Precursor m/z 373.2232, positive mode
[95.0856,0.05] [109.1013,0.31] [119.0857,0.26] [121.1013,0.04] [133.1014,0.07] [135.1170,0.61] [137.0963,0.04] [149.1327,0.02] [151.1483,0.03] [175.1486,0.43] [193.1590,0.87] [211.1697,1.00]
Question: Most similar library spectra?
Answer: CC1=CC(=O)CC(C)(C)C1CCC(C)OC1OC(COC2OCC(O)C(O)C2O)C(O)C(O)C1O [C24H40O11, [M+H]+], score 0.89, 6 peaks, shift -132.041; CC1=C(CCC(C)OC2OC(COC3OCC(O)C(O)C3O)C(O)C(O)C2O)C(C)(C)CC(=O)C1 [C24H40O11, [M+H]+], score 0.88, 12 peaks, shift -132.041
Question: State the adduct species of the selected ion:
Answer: [M+H]+
Question: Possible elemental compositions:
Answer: C17H32ClF3N2O (+1.1 ppm), C19H32O7 (+3.0 ppm), C15H31F3N4OS (-3.1 ppm), C14H34Cl2N6O (-3.2 ppm), C13H33FN6OS2 (+4.8 ppm); 25 CHNOPSFCl formulas within 5 ppm
Question: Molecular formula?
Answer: C19H32O7
Question: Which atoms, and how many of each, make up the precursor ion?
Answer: C19H33O7+
Question: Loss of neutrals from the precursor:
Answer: C6H10O5 (an anhydrohexose) to 211.1697; C6H12O6 (a hexose) to 193.1590
Question: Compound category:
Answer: Fatty Acyls / Fatty acyl glycosides
Question: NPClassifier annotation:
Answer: Terpenoids; Apocarotenoids
Question: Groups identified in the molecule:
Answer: ketone, alcohol, glycoside
Question: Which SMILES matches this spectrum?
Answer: CC1=CC(=O)CC(C)(C)C1CCC(C)OC1OC(CO)C(O)C(O)C1O
Question: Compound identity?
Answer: 3,5,5-Trimethyl-4-[3-(beta-D-glucopyranosyloxy)butyl]-2-cyclohexene-1-one
Question: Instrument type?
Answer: Orbitrap ID-X
Question: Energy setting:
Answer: NCE 20%
